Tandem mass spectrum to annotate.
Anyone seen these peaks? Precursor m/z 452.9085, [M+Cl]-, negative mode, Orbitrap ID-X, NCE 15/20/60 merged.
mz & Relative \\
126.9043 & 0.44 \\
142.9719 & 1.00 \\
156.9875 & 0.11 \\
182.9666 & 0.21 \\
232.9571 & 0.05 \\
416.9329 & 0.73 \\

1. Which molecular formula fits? C14H12ClIN2OS
2. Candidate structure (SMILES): Cc1cc(I)cnc1NC(=O)CSc1ccc(Cl)cc1
